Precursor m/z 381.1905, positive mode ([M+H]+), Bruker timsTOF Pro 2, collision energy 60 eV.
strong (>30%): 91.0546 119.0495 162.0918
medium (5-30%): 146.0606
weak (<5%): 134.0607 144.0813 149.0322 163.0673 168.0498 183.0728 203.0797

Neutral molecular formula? C19H23F3N4O
Predicted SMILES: CN(C)Cc1ccccc1C(=O)N1CCCC(c2ncc(C(F)(F)F)[nH]2)C1
